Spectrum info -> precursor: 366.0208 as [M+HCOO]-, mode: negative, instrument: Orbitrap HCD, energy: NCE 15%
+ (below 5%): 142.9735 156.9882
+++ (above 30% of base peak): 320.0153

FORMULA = C15H12ClNO3S
SMILES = O=C(CSc1ccc(Cl)cc1)Nc1ccc2c(c1)OCO2
